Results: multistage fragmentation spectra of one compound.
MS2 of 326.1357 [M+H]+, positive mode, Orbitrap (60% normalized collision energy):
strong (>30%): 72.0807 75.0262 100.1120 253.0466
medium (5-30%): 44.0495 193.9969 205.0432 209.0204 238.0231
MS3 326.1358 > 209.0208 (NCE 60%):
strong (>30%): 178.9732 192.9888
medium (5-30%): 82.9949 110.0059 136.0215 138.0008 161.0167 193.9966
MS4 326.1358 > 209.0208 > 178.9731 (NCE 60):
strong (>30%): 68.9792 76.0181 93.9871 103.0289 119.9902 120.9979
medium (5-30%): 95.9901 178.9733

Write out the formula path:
C15H24N3OS2+ -(C6H15NO)-> C9H9N2S2+ -(C2H6)-> C7H3N2S2+
Formula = C15H23N3OS2
Smiles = CCN(CC)CCOc1nc(SC)nc2sc(C)c(C)c12
